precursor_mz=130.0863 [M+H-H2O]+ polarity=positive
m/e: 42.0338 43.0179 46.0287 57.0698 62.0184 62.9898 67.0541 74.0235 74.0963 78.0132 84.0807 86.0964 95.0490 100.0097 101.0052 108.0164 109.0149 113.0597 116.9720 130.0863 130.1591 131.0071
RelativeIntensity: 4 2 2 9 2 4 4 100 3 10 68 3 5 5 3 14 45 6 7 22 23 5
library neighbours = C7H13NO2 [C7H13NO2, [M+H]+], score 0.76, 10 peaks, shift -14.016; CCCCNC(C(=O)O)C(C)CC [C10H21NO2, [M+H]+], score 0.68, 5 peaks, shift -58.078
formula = C6H13NO3
fragments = 113.0597 C6H9O2+, 95.0490 C6H7O+, 86.0964 C5H12N+, 84.0807 C5H10N+, 74.0235 C2H4NO2+, 67.0541 C5H7+, 57.0698 C4H9+, 42.0338 C2H4N+
instrument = Orbitrap ID-X
collision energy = 15% (normalized)
